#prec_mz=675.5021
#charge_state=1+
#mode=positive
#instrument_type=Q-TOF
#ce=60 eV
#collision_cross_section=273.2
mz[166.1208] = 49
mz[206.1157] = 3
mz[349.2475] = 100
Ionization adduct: [2M+Na]+
Identify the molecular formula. C18H34N2O3
Which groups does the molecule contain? alcohol, urea
Inferred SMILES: CC(C)OC1CCC(NC(=O)N(C)CC2CCCCC2O)CC1
Library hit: 1-[(2-hydroxycyclohexyl)methyl]-1-methyl-3-[4-(propan-2-yloxy)cyclohexyl]urea
